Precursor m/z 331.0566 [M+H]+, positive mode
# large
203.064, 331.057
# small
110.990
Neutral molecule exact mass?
330.0497
Formula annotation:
C16H14N2O2S2
Assign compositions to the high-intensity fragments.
203.064 C11H11N2S+; 110.990 C5H3OS+
Detected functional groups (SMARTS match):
ester; benzene ring; thiophene; thiazole
Write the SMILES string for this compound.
Cc1cccc2sc(N3CC(OC(=O)c4ccsc4)C3)nc12
MS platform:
Orbitrap ID-X
Energy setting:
NCE 20
